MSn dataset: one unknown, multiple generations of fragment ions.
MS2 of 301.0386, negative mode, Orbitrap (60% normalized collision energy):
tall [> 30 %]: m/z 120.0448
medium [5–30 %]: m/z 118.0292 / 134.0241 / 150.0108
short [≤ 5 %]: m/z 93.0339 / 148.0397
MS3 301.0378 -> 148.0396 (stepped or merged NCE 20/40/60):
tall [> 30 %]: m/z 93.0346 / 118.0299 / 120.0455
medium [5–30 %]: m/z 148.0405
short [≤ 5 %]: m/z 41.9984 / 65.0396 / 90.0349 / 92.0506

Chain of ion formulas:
C15H10ClN2O3- -(C7H4ClNO)-> C8H6NO2-
Precursor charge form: [M-H]-
State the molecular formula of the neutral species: C15H11ClN2O3
Give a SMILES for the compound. O=C(Cn1c(=O)oc2ccccc21)Nc1ccc(Cl)cc1
